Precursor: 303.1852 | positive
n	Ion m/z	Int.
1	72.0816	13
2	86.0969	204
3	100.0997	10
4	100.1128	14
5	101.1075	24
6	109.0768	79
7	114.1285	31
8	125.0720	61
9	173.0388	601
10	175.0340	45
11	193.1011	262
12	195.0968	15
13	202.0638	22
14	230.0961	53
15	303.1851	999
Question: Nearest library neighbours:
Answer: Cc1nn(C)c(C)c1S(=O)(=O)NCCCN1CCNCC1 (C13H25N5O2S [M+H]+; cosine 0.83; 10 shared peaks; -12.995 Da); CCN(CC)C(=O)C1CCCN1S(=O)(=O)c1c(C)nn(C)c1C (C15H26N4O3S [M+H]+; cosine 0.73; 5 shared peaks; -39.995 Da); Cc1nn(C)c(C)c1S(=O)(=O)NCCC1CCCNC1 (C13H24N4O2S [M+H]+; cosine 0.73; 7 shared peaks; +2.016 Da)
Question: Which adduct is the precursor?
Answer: [M+H]+
Question: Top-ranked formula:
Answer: C13H26N4O2S
Question: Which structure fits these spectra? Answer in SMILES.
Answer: CCN(CC)CCCNS(=O)(=O)c1c(C)nn(C)c1C
Question: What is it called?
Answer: N-[3-(diethylamino)propyl]-1,3,5-trimethyl-1H-pyrazole-4-sulfonamide
Question: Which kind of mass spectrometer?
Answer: Bruker timsTOF Pro 2
Question: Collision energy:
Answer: 20/40/60 eV combined
Question: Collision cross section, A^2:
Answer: 168.0
